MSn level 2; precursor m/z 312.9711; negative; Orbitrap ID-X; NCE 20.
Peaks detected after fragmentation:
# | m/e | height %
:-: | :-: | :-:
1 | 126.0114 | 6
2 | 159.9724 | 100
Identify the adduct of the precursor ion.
[M-H]-
Exact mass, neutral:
313.9780
Write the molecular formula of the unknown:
C13H9Cl3N2O
What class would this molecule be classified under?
Benzene and substituted derivatives / Halobenzenes
Tentative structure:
O=C(Nc1ccc(Cl)cc1)Nc1ccc(Cl)c(Cl)c1
Name:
Triclocarban
